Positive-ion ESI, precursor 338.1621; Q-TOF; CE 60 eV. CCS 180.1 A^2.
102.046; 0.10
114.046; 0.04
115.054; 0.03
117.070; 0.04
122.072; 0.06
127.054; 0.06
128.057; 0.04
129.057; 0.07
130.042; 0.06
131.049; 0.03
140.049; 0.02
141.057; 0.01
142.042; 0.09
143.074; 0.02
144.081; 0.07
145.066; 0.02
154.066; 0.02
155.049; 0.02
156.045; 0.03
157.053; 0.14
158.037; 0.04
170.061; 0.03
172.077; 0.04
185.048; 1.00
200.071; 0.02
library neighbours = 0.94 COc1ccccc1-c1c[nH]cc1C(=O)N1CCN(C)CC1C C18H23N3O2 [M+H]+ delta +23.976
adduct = [M+H]+
formula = C18H19N5O2
rdbe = 12
smiles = COc1ccccc1-c1c[nH]cc1C(=O)NCCNc1ncccn1
